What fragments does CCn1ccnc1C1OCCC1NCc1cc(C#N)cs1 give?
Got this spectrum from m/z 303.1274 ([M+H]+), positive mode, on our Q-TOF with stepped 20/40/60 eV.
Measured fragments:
* 109.0767 (20) C6H9N2+
* 122.0066 (100) C6H4NS+
* 137.0887 (29)
* 165.1033 (38) C9H13N2O+
* 273.1179 (21) C14H17N4S+
* 285.1179 (87) C15H17N4S+
* 303.1279 (84) C15H19N4OS+
CCS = 169.8
